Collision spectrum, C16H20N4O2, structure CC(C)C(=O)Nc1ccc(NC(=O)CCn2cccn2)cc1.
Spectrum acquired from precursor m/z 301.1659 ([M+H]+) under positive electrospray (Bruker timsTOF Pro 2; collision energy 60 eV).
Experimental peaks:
ion at 65.039, 20
ion at 69.045, 71 (C3H5N2+)
ion at 80.050, 11 (C5H6N+)
ion at 81.045, 17 (C4H5N2+)
ion at 91.055, 22
ion at 92.050, 81 (C6H6N+)
ion at 93.057, 19 (C6H7N+)
ion at 94.066, 8 (C6H8N+)
ion at 107.061, 67 (C6H7N2+)
ion at 108.068, 78 (C6H8N2+)
ion at 109.076, 100 (C6H9N2+)
ion at 117.057, 17 (C8H7N+)
ion at 118.065, 31 (C8H8N+)
ion at 119.060, 15 (C7H7N2+)
ion at 121.077, 75 (C7H9N2+)
ion at 128.049, 14 (C9H6N+)
ion at 135.092, 26 (C8H11N2+)
ion at 145.077, 53 (C9H9N2+)
ion at 146.062, 19 (C9H8NO+)
ion at 163.088, 21 (C9H11N2O+)
